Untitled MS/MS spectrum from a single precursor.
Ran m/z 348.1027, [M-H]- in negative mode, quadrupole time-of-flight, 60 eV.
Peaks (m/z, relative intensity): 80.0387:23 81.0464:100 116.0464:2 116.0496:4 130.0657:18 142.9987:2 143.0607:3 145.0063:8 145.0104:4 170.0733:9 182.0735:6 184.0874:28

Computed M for [M-H]-: 348.1027 + 1.0073 = 349.1100
Accurate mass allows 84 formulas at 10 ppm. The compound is C16H19N3O4S (+1.0 ppm, 9 rings plus double bonds).
Fragments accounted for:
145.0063 C4H5N2O2S-, loss of C12H13NO2
130.0657 C9H8N-, loss of C7H10N2O4S
116.0496 C8H6N-, loss of C8H12N2O4S
81.0464 C4H5N2-, loss of C12H13NO4S
80.0387 C4H4N2-, loss of C12H14NO4S
We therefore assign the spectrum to Cn1nccc1S(=O)(=O)N1CC(CCC(=O)O)Cc2ccccc21, a compound of formula C16H19N3O4S.
